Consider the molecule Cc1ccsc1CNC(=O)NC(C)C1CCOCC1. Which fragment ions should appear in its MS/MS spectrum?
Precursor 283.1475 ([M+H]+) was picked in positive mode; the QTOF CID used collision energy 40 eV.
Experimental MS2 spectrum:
77.039 30
95.086 66
111.027 999
113.096 80
